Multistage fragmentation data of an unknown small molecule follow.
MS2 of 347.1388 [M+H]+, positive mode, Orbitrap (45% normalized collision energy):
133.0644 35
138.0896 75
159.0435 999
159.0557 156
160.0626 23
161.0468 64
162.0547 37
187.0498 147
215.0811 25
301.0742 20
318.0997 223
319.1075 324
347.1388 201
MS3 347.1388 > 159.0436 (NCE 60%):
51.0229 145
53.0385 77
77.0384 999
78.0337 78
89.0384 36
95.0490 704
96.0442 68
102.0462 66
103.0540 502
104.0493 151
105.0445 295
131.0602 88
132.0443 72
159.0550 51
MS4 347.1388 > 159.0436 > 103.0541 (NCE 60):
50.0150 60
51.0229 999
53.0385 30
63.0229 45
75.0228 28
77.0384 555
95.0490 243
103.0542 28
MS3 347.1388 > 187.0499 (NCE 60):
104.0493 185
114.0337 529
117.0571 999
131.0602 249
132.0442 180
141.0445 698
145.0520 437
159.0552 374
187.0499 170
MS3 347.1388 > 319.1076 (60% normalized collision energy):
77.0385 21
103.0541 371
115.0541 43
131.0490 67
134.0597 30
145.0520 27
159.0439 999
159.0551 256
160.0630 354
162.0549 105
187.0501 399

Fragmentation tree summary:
C21H19N2O3+ -(C11H12N2O)-> C10H7O2+ -(C2O2)-> C8H7+
C21H19N2O3+ -(C11H12O)-> C10H7N2O2+
C21H19N2O3+ -(C2H4)-> C19H15N2O3+
FORMULA: C21H18N2O3
SMILES: CCOc1ccc(NC(=O)c2oc3ccccc3c2C)c2cccnc12
